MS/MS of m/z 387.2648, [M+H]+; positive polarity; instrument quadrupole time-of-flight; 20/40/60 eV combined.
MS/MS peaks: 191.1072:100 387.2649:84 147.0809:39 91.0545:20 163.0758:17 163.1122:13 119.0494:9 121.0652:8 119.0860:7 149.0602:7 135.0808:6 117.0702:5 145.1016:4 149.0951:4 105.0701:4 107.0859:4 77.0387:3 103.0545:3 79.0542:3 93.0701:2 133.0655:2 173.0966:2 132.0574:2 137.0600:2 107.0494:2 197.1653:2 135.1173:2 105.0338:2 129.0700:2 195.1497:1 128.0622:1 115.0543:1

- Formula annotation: C23H34N2O3
- In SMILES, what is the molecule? CCOc1cc2c(cc1CN1CCC(CN3CCCCC3=O)CC1)OC(C)C2
